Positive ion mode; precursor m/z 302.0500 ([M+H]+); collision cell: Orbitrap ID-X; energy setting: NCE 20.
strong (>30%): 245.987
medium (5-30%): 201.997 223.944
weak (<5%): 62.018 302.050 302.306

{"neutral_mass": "301.0426", "precursor_ion": "C11H17BrN3O2+", "formula": "C11H16BrN3O2", "rdbe": "5", "smiles": "CC(C)(C)OC(=O)N1CCn2cnc(Br)c2C1"}
